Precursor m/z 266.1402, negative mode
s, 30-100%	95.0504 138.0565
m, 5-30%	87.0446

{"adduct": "[M-H]-", "formula": "C14H21NO4", "smiles": "CCc1ccc(C(=O)NC(C)(C)C(C)(C)C(=O)O)o1", "instrument": "Bruker timsTOF Pro 2", "collision_energy": "40 eV", "ccs": "168.5"}
